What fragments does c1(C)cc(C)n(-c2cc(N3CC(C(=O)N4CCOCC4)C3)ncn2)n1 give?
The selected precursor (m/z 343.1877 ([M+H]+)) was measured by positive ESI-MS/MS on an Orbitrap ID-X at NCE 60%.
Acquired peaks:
202.1088 100 C10H12N5+
88.0756 38 C4H10NO+
100.0756 22 C5H10NO+
55.0178 13 C3H3O+
159.0791 6
97.0760 5 C5H9N2+
70.0287 5 C3H4NO+
114.0550 5 C5H8NO2+
70.0650 4 C4H8N+
142.0863 4 C7H12NO2+
146.0840 3
134.0713 3 C7H8N3+
228.1246 2 C12H14N5+
161.0822 2 C8H9N4+
56.0495 2 C3H6N+
